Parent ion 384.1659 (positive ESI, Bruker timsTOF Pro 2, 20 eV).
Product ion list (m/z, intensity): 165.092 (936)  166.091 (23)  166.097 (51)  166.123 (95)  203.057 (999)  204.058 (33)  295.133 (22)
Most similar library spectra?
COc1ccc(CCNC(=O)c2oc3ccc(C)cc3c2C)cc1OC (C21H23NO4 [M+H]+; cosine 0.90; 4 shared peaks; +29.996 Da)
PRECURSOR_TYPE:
[M+H]+
Empirical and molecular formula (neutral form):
C19H21N5O4
Top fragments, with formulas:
203.057 C9H7N4O2+, 166.123 C10H16NO+, 165.092 C10H13O2+
For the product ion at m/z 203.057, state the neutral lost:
C10H15NO2
Inferred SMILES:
COc1ccc(C(C)NC(=O)c2cnn(-c3ccc(=O)[nH]n3)c2C)c(OC)c1
